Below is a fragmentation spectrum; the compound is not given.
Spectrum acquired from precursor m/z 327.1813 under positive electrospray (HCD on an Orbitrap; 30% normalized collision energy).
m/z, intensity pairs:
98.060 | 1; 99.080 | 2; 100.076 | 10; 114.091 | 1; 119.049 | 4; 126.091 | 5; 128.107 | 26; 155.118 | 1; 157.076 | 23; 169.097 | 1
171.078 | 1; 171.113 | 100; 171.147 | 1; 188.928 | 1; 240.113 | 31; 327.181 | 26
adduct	[M+H]+
neutral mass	326.1743
precursor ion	C18H23N4O2+
fragments	240.113 C14H14N3O+; 157.076 C10H9N2+; 128.107 C7H14NO+; 126.091 C7H12NO+; 100.076 C5H10NO+
neutral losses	C4H9NO (morpholine) to 240.113
diagnostic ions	100.076 = methylene-morpholinium
formula	C18H22N4O2
rdbe	10
groups	tertiary amine; nitrile; benzene ring; morpholine
smiles	Cc1ccc(-c2nc(C#N)c(NCCCN3CCOCC3)o2)cc1
